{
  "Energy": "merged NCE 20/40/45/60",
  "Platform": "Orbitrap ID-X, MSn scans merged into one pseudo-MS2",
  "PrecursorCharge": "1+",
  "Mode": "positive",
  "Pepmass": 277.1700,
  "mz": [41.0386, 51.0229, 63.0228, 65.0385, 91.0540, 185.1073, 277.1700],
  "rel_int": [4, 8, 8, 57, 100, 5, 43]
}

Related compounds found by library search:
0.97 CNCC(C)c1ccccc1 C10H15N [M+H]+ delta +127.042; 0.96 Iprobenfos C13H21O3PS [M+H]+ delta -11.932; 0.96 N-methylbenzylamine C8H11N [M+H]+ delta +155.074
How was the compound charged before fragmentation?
[M]+
Based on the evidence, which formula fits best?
C19H21N2+
Are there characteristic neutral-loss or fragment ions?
91.0540 = benzyl/tropylium
What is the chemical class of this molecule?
Organoheterocyclic compounds / Azoles
What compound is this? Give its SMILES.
Cc1c(C)[n+](Cc2ccccc2)cn1Cc1ccccc1
